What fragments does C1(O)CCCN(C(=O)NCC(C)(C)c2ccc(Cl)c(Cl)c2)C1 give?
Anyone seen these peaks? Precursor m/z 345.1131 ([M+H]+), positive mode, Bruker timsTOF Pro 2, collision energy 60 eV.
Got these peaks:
strong: 158.977, 84.081 [C5H10N+] | medium: 102.093 [C5H12NO+] | weak: 123.001, 82.066 [C5H8N+], 67.055 [C5H7+]
CCS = 171.6
